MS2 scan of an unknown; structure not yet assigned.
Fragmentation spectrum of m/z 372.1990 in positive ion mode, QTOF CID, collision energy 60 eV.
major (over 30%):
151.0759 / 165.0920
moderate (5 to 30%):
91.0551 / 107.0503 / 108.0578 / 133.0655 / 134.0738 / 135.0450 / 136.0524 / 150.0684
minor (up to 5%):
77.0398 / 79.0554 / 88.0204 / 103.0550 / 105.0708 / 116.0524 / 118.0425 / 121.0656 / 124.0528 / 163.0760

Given [M+H]+, one obtains M = 372.1990 - 1.0073 = 371.1917 Da.
Got 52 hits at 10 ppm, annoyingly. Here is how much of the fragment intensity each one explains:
C15H29N7S2 -2.3 ppm, 100%
C19H27F2NO4 +2.4 ppm, 100%
C18H25N7S +6.8 ppm, 100%
Tie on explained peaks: C19H27F2NO4 vs C15H29N7S2. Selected C19H27F2NO4 at +2.4 ppm, RDBE 6.
Proposed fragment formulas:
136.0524 C8H8O2+, loss of C11H20F2NO2
116.0524 C5H7FNO+, loss of C14H21FO3
105.0708 C5H10FO+, loss of C14H18FNO3
91.0551 C4H8FO+, loss of C15H20FNO3
88.0204 C3H3FNO+, loss of C16H25FO3
Cleavage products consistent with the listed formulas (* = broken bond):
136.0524 *c1ccc(OC)c(OC)c1
What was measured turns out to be CCC(CC)(C(=O)N1CCC(OC(F)F)C1)c1ccc(OC)c(OC)c1, i.e. C19H27F2NO4.
